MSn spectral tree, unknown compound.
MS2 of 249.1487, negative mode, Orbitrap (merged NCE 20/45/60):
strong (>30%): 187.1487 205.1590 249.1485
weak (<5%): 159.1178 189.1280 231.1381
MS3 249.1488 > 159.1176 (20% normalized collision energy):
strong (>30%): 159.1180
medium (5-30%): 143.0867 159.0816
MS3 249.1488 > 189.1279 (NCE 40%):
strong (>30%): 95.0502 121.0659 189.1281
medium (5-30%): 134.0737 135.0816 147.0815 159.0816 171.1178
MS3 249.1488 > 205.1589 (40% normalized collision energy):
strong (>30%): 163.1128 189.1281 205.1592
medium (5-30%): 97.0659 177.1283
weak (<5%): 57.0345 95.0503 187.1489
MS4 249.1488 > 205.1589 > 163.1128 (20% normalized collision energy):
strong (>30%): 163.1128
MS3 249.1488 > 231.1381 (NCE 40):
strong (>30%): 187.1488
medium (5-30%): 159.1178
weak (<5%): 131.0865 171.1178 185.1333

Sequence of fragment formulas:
C15H21O3- -(C3H6O3)-> C12H15-
C15H21O3- -(C2H4O2)-> C13H17O-
C15H21O3- -(CO2)-> C14H21O- -(C3H6)-> C11H15O-
C15H21O3- -(H2O)-> C15H19O2-
Adduct: [M-H]-
Formula: C15H22O3
Smiles: C123CC(C)(C)CC1(O)C=C(C(=O)O)C2CCC3C
